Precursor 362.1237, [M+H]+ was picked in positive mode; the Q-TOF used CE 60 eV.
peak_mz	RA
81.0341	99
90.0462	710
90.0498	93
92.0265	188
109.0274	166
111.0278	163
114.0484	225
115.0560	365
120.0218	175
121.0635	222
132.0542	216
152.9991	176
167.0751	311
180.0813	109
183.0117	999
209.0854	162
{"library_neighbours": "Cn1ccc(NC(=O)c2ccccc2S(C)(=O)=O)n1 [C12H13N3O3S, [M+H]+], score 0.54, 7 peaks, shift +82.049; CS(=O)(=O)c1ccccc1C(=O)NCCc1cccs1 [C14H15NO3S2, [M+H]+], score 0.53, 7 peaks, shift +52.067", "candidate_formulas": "C16H21F2NO4S (+1.4 ppm), C19H15N5O3 (-3.0 ppm), C17H20N3O4P (-7.5 ppm), C11H19ClF3N5O3 (+9.9 ppm); 87 CHNOPSFCl formulas within 10 ppm", "formula": "C16H21F2NO4S", "fragments": "121.0635 C8H9O+, 109.0274 C6H5O2+, 90.0462 C7H6+", "smiles": "C1CCCC(C(=O)O)C(NS(=O)(=O)c2ccc(C(F)F)cc2)CC1"}
